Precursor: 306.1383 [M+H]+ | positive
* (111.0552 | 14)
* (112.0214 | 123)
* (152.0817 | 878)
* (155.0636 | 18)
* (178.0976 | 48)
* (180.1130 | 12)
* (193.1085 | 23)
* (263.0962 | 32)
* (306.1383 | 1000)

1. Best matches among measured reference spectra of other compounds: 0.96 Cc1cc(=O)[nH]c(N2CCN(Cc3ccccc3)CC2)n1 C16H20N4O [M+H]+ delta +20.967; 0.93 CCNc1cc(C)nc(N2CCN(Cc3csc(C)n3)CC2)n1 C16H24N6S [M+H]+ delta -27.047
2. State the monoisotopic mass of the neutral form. 305.1310
3. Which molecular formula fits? C14H19N5OS
4. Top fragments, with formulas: 178.0976 C9H12N3O+, 152.0817 C7H10N3O+, 112.0214 C5H6NS+
5. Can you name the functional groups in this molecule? methoxy; tertiary amine; piperazine; thiazole; pyrimidine
6. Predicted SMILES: COc1cc(N2CCN(Cc3csc(C)n3)CC2)ncn1
7. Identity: 4-methoxy-6-{4-[(2-methyl-1,3-thiazol-4-yl)methyl]piperazin-1-yl}pyrimidine
8. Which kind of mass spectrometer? Orbitrap ID-X
9. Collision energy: 20% (normalized)
